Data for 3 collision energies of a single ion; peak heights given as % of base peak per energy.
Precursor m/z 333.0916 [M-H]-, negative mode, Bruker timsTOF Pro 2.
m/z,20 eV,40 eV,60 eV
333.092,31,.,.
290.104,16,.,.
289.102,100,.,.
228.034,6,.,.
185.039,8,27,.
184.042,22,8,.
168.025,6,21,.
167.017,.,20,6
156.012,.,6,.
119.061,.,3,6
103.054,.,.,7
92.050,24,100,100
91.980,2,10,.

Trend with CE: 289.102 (C15H17N2O2S-) dominant early, 92.050 (C6H6N-) dominant late.
Question: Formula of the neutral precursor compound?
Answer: C16H18N2O4S
Question: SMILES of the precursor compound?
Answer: C(Cc1ccccn1)NS(=O)(=O)c1ccc(CC)c(C(=O)O)c1
